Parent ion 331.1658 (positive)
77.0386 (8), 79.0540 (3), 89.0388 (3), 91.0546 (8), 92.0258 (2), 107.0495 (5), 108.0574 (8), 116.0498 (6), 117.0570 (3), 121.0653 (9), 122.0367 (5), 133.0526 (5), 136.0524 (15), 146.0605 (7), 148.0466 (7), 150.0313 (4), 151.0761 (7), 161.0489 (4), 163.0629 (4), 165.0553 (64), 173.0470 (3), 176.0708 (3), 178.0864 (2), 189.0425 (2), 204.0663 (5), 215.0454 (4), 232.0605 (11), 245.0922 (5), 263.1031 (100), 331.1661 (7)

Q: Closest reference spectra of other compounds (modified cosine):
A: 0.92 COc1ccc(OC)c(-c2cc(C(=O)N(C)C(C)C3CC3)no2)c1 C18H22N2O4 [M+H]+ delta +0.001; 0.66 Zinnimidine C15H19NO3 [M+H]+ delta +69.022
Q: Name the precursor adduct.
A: [M+H]+
Q: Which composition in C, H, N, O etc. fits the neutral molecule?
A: C18H22N2O4
Q: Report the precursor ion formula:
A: C18H23N2O4+
Q: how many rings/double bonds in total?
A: 9
Q: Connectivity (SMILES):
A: COc1ccc(OC)c(-c2cc(C(=O)N(C)C3CCCC3)no2)c1
Q: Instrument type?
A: Bruker timsTOF Pro 2
Q: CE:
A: stepped 20/40/60 eV
Q: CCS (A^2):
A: 181.1
